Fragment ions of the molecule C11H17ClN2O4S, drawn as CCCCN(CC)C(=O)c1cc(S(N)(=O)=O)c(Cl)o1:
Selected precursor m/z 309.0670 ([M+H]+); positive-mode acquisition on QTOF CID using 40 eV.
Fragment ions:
87.995 5
106.936 2
118.936 4 C3ClOS+
131.985 4
164.941 6 C4H2ClO3S+
190.921 4 C5ClO4S+
206.963 6 C5H4ClN2O3S+
207.947 100 C5H3ClNO4S+
224.973 4 C5H6ClN2O4S+
235.979 3 C7H7ClNO4S+
253.005 8 C7H10ClN2O4S+
